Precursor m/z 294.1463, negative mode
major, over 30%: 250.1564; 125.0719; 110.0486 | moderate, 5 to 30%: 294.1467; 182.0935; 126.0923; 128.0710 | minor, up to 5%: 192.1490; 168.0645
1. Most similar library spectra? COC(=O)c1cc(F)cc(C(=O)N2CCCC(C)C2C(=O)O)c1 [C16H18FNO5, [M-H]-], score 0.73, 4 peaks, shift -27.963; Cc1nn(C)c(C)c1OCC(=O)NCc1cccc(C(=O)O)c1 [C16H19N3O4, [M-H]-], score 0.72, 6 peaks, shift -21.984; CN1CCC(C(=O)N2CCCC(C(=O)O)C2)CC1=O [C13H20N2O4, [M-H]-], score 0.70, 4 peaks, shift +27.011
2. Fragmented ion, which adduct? [M-H]-
3. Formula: C14H21N3O4
4. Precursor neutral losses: CO2 (carbon dioxide) to 250.1564
5. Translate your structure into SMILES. c1(C)nn(C)c(C)c1OCC(=O)N1CCCC1CC(=O)O
6. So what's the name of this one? 2-(1-{2-[(1,3,5-trimethyl-1H-pyrazol-4-yl)oxy]acetyl}pyrrolidin-2-yl)acetic acid
7. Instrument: Bruker timsTOF Pro 2
8. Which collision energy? 20/40/60 eV combined
9. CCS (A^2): 167.9
